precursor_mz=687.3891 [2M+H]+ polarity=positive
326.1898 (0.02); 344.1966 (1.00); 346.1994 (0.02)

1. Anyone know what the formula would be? C19H25N3O3
2. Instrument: Bruker timsTOF Pro 2
3. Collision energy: 40 eV
4. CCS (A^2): 260.6
